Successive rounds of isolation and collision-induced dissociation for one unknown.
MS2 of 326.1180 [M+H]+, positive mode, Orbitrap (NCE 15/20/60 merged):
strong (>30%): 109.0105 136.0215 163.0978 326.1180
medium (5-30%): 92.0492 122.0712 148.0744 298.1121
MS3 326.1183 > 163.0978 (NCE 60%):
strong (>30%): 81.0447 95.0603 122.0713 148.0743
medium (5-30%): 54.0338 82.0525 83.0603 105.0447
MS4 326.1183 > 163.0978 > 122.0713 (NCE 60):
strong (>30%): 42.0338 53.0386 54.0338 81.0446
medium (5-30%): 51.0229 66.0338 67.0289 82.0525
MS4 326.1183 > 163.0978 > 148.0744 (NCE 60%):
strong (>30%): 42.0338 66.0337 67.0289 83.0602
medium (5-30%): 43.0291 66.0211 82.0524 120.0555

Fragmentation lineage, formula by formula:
C15H16N7S+ -(C7H5N3S)-> C8H11N4+ -(C2H3N)-> C6H8N3+
C15H16N7S+ -(C7H5N3S)-> C8H11N4+ -(CH3)-> C7H8N4+
1. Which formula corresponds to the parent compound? C15H15N7S
2. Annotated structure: Cc1cc(NCc2cn(-c3cccs3)nn2)n2nc(C)cc2n1
